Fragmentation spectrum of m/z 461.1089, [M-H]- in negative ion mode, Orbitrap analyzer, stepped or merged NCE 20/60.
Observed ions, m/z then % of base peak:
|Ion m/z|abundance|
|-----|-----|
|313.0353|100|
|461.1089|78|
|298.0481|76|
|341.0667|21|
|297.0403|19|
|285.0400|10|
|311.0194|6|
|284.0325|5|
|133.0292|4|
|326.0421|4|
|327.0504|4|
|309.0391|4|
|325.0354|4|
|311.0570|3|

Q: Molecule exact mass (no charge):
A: 462.1162
Q: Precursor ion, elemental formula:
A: C22H21O11-
Q: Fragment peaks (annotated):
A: 341.0667 C18H13O7-, 313.0353 C16H9O7-, 298.0481 C16H10O6-, 297.0403 C16H9O6-, 285.0400 C15H9O6-
Q: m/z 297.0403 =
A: C16H9O6-
Q: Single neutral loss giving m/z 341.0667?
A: C4H8O4
Q: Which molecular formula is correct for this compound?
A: C22H22O11
Q: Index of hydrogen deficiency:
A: 12
Q: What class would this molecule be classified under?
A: Phenylpropanoids and polyketides / Flavonoids
Q: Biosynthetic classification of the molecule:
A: Shikimates and Phenylpropanoids / Flavonoids / Flavones
Q: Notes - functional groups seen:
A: phenol; alcohol; methoxy; benzene ring
Q: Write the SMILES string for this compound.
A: COc1cc2oc(-c3ccc(O)c(O)c3)cc(=O)c2c(O)c1C1OC(CO)C(O)C(O)C1O
Q: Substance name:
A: Swertiajaponin
Q: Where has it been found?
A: Swertia japonica, Swertia leducii, Knautia montana and 4 more
